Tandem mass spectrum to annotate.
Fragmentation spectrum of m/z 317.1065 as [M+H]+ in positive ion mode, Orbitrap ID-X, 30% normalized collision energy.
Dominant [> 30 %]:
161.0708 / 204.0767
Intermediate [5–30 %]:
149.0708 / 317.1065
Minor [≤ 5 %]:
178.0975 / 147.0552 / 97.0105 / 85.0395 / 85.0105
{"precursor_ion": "C15H17N4O2S+", "fragments": "204.0767 C10H10N3O2+, 161.0708 C9H9N2O+, 149.0708 C8H9N2O+", "formula": "C15H16N4O2S", "rdbe": "10", "smiles": "Cn1nccc1-c1ccc(CNC(=O)NCc2cccs2)o1"}
